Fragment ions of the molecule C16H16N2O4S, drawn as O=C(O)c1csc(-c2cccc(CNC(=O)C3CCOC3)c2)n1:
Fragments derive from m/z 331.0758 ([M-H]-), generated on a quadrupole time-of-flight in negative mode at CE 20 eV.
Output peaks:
strong (>30%): 229.0967 272.0618 [C14H12N2O2S-] 287.0867 [C15H15N2O2S-]
medium (5-30%): 287.9983
